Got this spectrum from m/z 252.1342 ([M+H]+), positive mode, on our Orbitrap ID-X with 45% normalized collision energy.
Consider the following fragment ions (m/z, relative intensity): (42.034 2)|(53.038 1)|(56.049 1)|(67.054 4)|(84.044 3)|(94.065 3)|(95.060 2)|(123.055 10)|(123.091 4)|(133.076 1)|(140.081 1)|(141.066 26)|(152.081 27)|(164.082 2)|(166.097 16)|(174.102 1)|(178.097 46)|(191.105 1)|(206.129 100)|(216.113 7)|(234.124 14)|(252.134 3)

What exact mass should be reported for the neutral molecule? 251.1270. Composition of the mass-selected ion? C12H18N3O3+. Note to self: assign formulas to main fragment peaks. 206.129 C11H16N3O+, 178.097 C9H12N3O+, 152.081 C7H10N3O+. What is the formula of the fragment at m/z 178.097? C9H12N3O+. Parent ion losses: CH2O2 (formic acid (or H2O + CO)) to 206.129, C3H6O2 (C3H6O2 (methyl acetate or propionic acid)) to 178.097. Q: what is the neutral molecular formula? C12H17N3O3. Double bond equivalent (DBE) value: 6. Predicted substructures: carboxylic acid; methoxy; aniline nitrogen; piperidine; pyrimidine. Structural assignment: COc1cc(C)nc(N2CCCC(C(=O)O)C2)n1.
